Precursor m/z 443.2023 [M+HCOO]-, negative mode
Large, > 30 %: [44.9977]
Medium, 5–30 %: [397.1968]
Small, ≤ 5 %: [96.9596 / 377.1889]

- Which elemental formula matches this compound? C18H25F3N6O
- Which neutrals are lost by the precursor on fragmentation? CH2O2 (formic acid from the adduct) to 397.1968
- Substructures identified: amide; pyrazole; trifluoromethyl
- Candidate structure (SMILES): CCCN(CCC)C(=O)c1cc2n(n1)C(C(F)(F)F)CC(c1cnn(C)c1)N2
- Which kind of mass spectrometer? Orbitrap ID-X
- Energy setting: NCE 20
